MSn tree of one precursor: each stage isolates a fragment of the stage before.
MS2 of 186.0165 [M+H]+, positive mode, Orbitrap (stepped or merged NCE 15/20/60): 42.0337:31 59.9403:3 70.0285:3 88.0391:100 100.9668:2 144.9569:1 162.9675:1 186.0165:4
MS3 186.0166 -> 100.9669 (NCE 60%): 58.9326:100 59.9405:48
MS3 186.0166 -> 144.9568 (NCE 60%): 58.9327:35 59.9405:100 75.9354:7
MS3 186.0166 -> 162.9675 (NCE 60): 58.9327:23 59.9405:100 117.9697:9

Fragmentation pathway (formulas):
C3H9NO6P+ -(H9O2)-> C3NO4P+
C3H9NO6P+ -(H7O)-> C3H2NO5P+
- Candidate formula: C3H8NO6P
- Assigned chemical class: Organic acids and derivatives > Carboxylic acids and derivatives > Amino acids, peptides, and analogues
- Predicted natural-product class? Amino acids and Peptides / Small peptides
- 2D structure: NC(COP(=O)(O)O)C(=O)O
- Structure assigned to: dl-O-Phosphoserine
- Known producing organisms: Escherichia coli, Homo sapiens, Caenorhabditis elegans and 1 more
